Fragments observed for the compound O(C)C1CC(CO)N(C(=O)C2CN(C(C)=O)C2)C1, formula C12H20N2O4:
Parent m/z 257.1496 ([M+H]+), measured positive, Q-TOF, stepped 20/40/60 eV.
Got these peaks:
Big peaks, above 30% of base peak:
144.102
Mid-size peaks, 5-30%:
82.065	84.044	100.076	114.092	132.103	168.102	186.112	198.112	215.140	216.123	257.150
CCS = 155.6
